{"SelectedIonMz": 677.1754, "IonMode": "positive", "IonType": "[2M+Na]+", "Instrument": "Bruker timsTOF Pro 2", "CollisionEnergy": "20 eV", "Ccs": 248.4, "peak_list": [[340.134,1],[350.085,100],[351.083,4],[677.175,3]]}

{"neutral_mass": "327.0943", "formula": "C13H12F3N5O2"}
